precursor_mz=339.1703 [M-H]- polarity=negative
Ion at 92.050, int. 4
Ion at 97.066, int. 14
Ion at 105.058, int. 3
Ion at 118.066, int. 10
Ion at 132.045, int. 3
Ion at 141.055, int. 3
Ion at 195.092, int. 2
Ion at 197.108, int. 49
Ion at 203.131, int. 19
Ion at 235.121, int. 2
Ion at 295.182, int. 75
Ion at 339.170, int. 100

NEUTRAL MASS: 340.1787
CANDIDATE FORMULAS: C15H33ClN2S2 (+0.6 ppm), C13H21FN8O2 (+1.3 ppm), C10H22F2N8O3 (-2.1 ppm), C20H24N2O3 (-3.3 ppm); 19 CHNOPSFCl formulas within 5 ppm
FORMULA: C20H24N2O3
FRAGMENTS: 295.182 C19H23N2O-, 203.131 C13H17NO-, 197.108 C13H13N2-, 141.055 C7H9O3-, 132.045 C8H6NO-, 118.066 C8H8N-, 97.066 C6H9O-, 92.050 C6H6N-
SMILES: CC(C)(CC(=O)O)CC(=O)Nc1cccc(CCc2ccncc2)c1
INSTRUMENT: Orbitrap ID-X
COLLISION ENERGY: NCE 20/45/60 merged
